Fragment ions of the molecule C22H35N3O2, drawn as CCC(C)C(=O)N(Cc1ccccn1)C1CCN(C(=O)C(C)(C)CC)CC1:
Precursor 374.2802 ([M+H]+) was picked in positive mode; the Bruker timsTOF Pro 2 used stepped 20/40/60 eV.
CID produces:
MZ: 71.086 84.082 92.050 109.077 121.076 175.124 182.154 192.150 193.135 207.150 258.198 276.208 290.223 374.281
height: 17 4 3 8 2 3 6 3 5 5 2 5 89 100
annotation: [C5H11+] [C5H10N+] [C6H6N+] [C6H9N2+] [C7H9N2+] [C11H15N2+] [C11H20NO+] [C11H18N3+] [C11H17N2O+] [C12H19N2O+] [C16H24N3+] [C16H26N3O+] [C17H28N3O+] [C22H36N3O2+]
CCS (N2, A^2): 199.6
